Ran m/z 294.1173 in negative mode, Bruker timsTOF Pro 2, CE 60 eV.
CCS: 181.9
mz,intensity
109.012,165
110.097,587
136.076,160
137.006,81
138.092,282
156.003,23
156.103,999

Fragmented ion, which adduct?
[M-H]-
Which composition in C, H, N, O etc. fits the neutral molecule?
C15H21NO3S
Structure, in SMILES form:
Cc1ccc(CC(=O)N2CCCCC2CCC(=O)O)s1
